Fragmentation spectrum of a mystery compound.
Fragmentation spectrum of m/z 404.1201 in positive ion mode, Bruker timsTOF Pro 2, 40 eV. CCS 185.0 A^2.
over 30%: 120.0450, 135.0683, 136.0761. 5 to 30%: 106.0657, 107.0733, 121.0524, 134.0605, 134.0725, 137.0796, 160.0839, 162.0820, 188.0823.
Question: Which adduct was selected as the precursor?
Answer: [M+H]+
Question: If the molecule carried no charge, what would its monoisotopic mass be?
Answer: 403.1114
Question: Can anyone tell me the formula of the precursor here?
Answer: C18H19FN5O3S+
Question: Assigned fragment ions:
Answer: 136.0761 C8H10NO+; 134.0605 C8H8NO+; 106.0657 C7H8N+
Question: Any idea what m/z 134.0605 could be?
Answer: C8H8NO+
Question: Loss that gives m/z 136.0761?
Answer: C10H9FN4O2S
Question: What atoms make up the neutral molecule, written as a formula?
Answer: C18H18FN5O3S
Question: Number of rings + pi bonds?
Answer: 12
Question: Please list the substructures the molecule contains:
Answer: methoxy, aniline nitrogen, sulfonamide, benzene ring, aryl fluoride
Question: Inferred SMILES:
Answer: COc1ccccc1N(Cc1nnnn1C1CC1)S(=O)(=O)c1ccc(F)cc1
